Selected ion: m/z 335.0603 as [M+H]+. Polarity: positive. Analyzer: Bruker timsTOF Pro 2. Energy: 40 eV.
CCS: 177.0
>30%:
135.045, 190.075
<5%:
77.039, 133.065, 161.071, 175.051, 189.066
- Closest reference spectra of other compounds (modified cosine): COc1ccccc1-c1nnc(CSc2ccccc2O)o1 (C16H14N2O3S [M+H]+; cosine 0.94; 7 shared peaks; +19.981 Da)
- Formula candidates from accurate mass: C16H12ClFN2O3 (+2.9 ppm), C11H18ClF3N2S2 (-6.5 ppm), C10H17Cl2FN2O5 (+9.5 ppm); 108 CHNOPSFCl formulas within 10 ppm
- Neutral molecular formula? C16H12ClFN2O3
- Inferred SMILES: COc1ccccc1-c1nnc(COc2ccc(Cl)c(F)c2)o1
